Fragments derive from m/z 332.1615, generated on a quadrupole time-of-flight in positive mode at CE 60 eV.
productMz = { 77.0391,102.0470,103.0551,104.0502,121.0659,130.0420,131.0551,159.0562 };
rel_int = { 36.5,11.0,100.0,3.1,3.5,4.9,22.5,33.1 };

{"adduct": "[M+H]+", "formula": "C17H21N3O4", "smiles": "COC(=O)C(CC(C)C)NC(=O)Cc1n[nH]c(=O)c2ccccc12"}
